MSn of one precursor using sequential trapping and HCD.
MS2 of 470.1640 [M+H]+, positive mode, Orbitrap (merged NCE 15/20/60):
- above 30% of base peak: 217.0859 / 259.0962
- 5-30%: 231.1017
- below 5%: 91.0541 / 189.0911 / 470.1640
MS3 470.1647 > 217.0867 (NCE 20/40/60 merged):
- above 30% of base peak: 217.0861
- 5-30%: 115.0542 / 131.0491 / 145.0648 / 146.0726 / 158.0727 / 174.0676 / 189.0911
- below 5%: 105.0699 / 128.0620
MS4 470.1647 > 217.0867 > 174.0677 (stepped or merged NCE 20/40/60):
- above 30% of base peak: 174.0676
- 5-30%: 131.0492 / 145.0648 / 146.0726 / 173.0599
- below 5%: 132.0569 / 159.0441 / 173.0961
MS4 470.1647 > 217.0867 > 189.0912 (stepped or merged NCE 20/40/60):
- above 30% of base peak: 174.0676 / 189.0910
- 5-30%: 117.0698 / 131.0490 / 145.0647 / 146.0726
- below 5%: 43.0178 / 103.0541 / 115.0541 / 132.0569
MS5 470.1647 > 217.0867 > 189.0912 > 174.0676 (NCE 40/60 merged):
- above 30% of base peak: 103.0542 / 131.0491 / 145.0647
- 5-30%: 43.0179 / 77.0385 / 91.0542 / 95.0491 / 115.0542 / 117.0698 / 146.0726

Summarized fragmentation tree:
C25H28NO6S+ -(C12H15NO3S)-> C13H13O3+ -(C2H3O)-> C11H10O2+
C25H28NO6S+ -(C12H15NO3S)-> C13H13O3+ -(CO)-> C12H13O2+ -(CH3)-> C11H10O2+
FORMULA	C25H27NO6S
CLASS	Organic acids and derivatives / Carboxylic acids and derivatives
SMILES	COc1ccc2c(C)c(CCC(=O)NC(CSCc3ccccc3)C(=O)O)c(=O)oc2c1C
NAME	EiM07-20368
